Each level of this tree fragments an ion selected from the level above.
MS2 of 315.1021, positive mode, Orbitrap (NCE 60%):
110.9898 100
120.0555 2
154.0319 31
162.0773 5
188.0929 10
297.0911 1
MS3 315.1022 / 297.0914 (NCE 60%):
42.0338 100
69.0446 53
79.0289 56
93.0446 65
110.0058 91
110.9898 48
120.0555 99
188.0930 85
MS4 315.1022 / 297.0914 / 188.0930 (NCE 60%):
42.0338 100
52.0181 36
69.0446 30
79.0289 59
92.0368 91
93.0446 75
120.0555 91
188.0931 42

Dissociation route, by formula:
C14H15N6OS+, minus H2O gives C14H13N6S+, minus C5H3NS gives C9H10N5+
{"adduct": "[M+H]+", "formula": "C14H14N6OS", "smiles": "O=C(NCCNc1ccc(-n2cccn2)nn1)c1cccs1"}
